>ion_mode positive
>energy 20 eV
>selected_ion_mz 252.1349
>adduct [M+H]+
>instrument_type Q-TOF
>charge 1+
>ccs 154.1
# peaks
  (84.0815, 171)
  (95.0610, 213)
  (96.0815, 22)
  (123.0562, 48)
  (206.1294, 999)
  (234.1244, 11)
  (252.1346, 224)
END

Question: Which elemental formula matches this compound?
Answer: C12H17N3O3
Question: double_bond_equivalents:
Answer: 6
Question: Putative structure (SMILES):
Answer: Cc1ccnn1CC(=O)N1CCCC1(C)C(=O)O
